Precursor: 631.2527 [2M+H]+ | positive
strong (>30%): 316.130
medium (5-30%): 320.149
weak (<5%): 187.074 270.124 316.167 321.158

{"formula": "C16H17N3O4", "smiles": "n1c(-c2cccc(C(=O)N3CCCCC3C(=O)O)c2)noc1C", "instrument": "Bruker timsTOF Pro 2", "collision_energy": "20 eV", "ccs": "241.9"}
